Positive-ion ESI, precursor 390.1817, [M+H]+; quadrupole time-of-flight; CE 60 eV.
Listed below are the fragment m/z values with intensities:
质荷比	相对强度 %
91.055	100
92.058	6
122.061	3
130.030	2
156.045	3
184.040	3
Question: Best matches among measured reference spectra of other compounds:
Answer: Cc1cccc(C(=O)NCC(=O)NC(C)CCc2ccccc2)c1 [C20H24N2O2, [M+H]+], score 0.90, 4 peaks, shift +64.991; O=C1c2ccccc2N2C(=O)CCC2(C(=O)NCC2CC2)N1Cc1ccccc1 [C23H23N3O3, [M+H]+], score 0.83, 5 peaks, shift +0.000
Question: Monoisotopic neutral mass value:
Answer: 389.1739
Question: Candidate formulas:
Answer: C23H23N3O3 (+1.2 ppm), C15H27F4N3O2S (-4.1 ppm), C21H20FN7 (-5.1 ppm), C12H25F2N5O7 (+5.7 ppm); 94 CHNOPSFCl formulas within 10 ppm
Question: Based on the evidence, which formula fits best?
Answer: C23H23N3O3
Question: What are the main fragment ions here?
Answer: 184.040 C11H6NO2+; 156.045 C10H6NO+; 122.061 C7H8NO+; 91.055 C7H7+
Question: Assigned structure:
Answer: CN(C(=O)C12CCC(=O)N1c1ccccc1C(=O)N2Cc1ccccc1)C1CC1
Question: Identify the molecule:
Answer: 4-benzyl-N-cyclopropyl-N-methyl-1,5-dioxo-1H,2H,3H,3aH,4H,5H-pyrrolo[1,2-a]quinazoline-3a-carboxamide
